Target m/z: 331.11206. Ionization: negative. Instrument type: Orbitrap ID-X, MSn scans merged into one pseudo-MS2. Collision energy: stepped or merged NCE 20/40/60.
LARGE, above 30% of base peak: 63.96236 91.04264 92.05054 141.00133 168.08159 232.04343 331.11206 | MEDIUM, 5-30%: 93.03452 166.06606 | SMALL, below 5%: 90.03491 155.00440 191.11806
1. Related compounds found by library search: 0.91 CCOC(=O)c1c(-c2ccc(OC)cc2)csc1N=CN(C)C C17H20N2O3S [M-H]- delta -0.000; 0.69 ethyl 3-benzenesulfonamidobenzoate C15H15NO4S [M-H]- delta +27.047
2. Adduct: [M-H]-
3. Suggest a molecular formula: C17H20N2O3S
4. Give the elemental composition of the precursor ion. C17H19N2O3S-
5. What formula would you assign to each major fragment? 232.04343 C12H10NO2S-, 155.00440 C6H5NO2S-, 141.00133 C6H5O2S-, 92.05054 C6H6N-, 91.04264 C6H5N-, 63.96236 O2S-
6. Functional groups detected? amide, aniline nitrogen, sulfonamide, benzene ring
7. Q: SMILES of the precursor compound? CCC(C)NC(=O)c1ccccc1NS(=O)(=O)c1ccccc1
